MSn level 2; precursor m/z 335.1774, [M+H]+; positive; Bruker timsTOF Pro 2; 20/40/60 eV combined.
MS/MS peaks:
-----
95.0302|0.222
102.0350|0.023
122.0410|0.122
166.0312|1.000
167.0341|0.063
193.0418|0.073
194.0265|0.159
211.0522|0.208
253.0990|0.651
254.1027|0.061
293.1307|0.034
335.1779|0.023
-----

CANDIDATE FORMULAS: C19H27O3P (+1.0 ppm), C18H23FN2O3 (+2.6 ppm), C8H21F3N8O3 (+3.7 ppm), C18H26ClF3 (+7.8 ppm); 40 CHNOPSFCl formulas within 10 ppm
FORMULA: C18H23FN2O3
PRECURSOR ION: C18H24FN2O3+
FRAGMENTS: 293.1307 C15H18FN2O3+, 253.0990 C12H14FN2O3+, 211.0522 C9H8FN2O3+, 194.0265 C9H5FNO3+, 193.0418 C9H6FN2O2+, 166.0312 C8H5FNO2+, 122.0410 C7H5FN+
NEUTRAL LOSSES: C3H6 (propene) to 293.1307
GROUPS: amide, benzene ring, aryl fluoride
SMILES: CC(C)N(C(=O)Cn1c(=O)oc2ccc(F)cc21)C1CCCCC1
NAME: N-cyclohexyl-2-(5-fluoro-2-oxo-2,3-dihydro-1,3-benzoxazol-3-yl)-N-(propan-2-yl)acetamide
